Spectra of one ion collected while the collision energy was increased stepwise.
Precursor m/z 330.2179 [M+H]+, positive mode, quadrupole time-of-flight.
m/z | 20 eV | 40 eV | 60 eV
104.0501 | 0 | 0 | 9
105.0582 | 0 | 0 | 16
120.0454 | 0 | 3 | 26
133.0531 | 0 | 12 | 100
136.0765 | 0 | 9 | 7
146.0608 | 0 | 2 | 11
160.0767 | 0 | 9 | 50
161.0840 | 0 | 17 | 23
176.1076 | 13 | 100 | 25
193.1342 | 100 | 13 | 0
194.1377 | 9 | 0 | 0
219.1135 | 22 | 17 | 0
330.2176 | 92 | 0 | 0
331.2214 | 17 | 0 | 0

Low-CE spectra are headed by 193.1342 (C11H17N2O+); high-CE spectra are headed by 133.0531 (C8H7NO+).
Question: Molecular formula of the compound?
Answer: C19H27N3O2
Question: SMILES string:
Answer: COc1ccccc1N1CCC(NC(=O)NCC2CC=CCC2)C1
